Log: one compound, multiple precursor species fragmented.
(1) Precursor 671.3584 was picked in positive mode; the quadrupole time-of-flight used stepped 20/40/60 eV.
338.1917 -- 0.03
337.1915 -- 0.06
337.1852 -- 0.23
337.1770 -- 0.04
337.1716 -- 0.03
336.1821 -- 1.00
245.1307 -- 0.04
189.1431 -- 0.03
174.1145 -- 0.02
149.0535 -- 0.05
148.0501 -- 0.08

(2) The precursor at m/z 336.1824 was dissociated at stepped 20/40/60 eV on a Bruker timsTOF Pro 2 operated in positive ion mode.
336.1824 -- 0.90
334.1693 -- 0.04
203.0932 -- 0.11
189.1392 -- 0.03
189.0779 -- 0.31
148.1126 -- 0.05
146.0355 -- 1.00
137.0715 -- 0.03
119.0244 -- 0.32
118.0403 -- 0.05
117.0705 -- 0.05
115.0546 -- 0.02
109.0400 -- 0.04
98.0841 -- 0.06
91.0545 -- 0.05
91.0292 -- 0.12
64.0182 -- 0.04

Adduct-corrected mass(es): 335.1756 from 671.3584 as [2M+H]+, 335.1751 from 336.1824 as [M+H]+.
formula: C19H21N5O
fragments: from the [M+H]+ precursor, 203.0932 C10H11N4O+, 189.0779 C9H9N4O+, 146.0355 C7H4N3O+, 117.0705 C9H9+, 98.0841 C5H10N2+
smiles: c1cccc(CC2CN(C)CCN2C(=O)c2ccc3nncn3c2)c1
name: 2-benzyl-4-methyl-1-{[1,2,4]triazolo[4,3-a]pyridine-6-carbonyl}piperazine
